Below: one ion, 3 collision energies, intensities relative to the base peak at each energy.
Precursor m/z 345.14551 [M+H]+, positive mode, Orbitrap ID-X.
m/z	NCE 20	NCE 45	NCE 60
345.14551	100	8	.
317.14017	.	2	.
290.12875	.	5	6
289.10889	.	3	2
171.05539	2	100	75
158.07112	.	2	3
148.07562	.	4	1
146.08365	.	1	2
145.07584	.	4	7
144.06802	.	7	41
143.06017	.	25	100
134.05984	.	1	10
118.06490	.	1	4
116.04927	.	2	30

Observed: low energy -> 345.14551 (C19H17N6O+) base peak; high energy -> 143.06017 (C9H7N2+) base peak.
What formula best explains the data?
C19H16N6O
Proposed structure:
Cc1nc(-c2cccc(NC(=O)c3ccc(-n4ccnc4)cc3)c2)n[nH]1
